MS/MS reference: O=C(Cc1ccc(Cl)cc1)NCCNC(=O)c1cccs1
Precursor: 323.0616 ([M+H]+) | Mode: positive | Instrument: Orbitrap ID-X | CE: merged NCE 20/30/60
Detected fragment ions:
323.0615 11
305.0512 4
196.0523 17
195.0683 41
171.0586 26
154.0319 70
153.0479 14
125.0150 19
110.9896 100
87.0550 3
44.0495 5
